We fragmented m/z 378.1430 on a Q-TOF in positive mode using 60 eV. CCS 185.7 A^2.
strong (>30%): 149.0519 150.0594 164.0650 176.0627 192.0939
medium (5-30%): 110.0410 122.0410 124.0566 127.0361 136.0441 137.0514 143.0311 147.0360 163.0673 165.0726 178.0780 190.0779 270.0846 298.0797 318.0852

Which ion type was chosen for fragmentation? [M+H]+
Formula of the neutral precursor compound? C19H18F3N3O2
SMILES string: COc1cc(F)cc(F)c1C1CN(c2nc3ccc(F)cc3n2C)CCO1
